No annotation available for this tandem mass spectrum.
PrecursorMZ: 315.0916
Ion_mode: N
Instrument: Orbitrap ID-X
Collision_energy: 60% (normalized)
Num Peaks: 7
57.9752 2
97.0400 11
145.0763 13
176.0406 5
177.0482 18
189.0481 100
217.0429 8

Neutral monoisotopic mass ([M-H]-): 315.0916 + 1.0073 = 316.0989 Da
Formula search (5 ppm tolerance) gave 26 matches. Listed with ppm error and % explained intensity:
C14H18ClFN2O3 -0.4 ppm, 95%
C15H16N4O2S -1.6 ppm, 100%
C7H18ClFN8OS -2.6 ppm, 100%
C8H19ClFN6O2P +2.9 ppm, 99%
Tie-break: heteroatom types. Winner C15H16N4O2S (-1.6 ppm, RDBE 10); runner-up C7H18ClFN8OS needs more element kinds.
Peak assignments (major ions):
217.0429 C11H9N2OS-, loss of C4H6N2O
189.0481 C10H9N2S-, loss of C5H6N2O2
177.0482 C9H9N2S-, loss of C6H6N2O2
176.0406 C9H8N2S-, loss of C6H7N2O2
145.0763 C9H9N2-, loss of C6H6N2O2S
97.0400 C4H5N2O-, loss of C11H10N2OS
Substructures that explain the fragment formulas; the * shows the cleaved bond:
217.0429 *C(=O)CSc1nc2cc(C)c(C)cc2[nH]1
189.0481 *CSc1nc2cc(C)c(C)cc2[nH]1
177.0482 *Sc1nc2cc(C)c(C)cc2[nH]1
176.0406 *Sc1nc2cc(C)c(C)cc2[nH]1
The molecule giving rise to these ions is Cc1cc(NC(=O)CSc2nc3cc(C)c(C)cc3[nH]2)no1 (C15H16N4O2S).
